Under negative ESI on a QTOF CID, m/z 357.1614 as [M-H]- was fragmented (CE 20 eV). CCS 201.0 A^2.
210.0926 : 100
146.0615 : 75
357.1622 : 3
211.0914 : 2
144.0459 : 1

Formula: C23H22N2O2
Fragments: 210.0926 C14H12NO-; 146.0615 C9H8NO-
Smiles: Cc1cccc(-c2cccc(C(=O)NC3CCCc4[nH]c(=O)ccc43)c2)c1
